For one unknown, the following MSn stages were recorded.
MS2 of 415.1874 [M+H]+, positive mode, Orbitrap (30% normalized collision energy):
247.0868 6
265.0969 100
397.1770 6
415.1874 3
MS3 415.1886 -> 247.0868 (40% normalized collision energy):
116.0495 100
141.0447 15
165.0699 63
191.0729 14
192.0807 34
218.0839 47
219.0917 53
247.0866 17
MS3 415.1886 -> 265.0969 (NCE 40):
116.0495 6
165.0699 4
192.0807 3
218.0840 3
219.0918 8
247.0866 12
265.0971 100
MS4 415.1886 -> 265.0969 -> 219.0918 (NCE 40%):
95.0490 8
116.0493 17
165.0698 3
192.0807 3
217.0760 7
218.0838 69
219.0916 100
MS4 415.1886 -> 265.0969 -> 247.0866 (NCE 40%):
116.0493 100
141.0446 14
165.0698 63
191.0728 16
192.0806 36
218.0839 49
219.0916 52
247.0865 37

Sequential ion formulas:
C23H23N6O2+ -(C7H12N4O)-> C16H11N2O+
Best-fit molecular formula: C23H22N6O2. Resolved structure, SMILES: CN(C)C(=O)Cn1ccc(NC(=O)c2cc(-c3ccccc3)n(-c3ccccc3)n2)n1.
